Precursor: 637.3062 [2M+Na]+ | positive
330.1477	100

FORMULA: C17H22FNO3
FRAGMENTS: 330.1477 C17H22FNNaO3+
INSTRUMENT: Bruker timsTOF Pro 2
COLLISION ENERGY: 20 eV
CCS: 241.6
